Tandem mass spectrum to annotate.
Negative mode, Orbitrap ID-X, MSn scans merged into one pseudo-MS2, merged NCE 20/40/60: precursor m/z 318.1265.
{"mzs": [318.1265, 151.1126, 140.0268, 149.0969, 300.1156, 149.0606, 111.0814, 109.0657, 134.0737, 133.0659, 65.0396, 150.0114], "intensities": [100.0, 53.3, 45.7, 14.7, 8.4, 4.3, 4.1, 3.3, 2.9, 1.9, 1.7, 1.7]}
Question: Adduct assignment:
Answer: [M-H]-
Question: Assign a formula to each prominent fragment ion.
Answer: 151.1126 C10H15O-, 149.0969 C10H13O-, 140.0268 C7H7ClN-
Question: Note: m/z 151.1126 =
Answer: C10H15O-
Question: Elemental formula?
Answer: C18H22ClNO2
Question: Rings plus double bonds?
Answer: 8
Question: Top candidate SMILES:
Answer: Cc1c(Cl)cccc1NC(=O)C12CCC(C)(C(=O)C1)C2(C)C
